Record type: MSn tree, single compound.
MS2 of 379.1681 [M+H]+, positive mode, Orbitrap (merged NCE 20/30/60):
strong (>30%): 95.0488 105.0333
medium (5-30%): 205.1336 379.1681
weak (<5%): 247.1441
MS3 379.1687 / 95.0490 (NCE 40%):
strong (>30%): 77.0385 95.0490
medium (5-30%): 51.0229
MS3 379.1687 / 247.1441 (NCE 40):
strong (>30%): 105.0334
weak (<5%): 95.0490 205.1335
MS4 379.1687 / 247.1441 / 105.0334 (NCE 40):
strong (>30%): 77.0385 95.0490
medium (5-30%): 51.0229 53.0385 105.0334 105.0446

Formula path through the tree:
C19H27N2O4S+, minus C13H20N2O3S gives C6H7O+
C19H27N2O4S+, minus C5H8O2S gives C14H19N2O2+, minus C7H14N2O gives C7H5O+
Question: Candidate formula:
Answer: C19H26N2O4S
Question: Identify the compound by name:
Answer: 1-(4-benzoyl-1,4-diazepan-1-yl)-2-(cyclopentanesulfonyl)ethan-1-one
Question: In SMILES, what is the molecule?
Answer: C(=O)(c1ccccc1)N1CCCN(C(=O)CS(=O)(=O)C2CCCC2)CC1
